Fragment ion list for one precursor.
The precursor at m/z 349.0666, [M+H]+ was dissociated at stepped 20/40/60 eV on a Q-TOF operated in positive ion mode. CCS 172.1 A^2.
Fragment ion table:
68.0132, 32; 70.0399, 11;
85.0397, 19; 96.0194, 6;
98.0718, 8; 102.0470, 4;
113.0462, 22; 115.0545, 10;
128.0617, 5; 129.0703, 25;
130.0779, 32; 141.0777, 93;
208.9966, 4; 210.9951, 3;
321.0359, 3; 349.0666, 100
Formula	C15H17BrN4O
Groups	amide; benzene ring; aryl bromide
Smiles	C1CCC1(NC(=O)c1cnnn1CC)c1ccccc1Br
